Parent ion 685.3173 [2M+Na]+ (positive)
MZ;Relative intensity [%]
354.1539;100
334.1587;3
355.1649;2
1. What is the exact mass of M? 331.1644
2. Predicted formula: C16H21N5O3
3. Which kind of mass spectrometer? Bruker timsTOF Pro 2
4. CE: 20 eV
5. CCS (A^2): 248.8
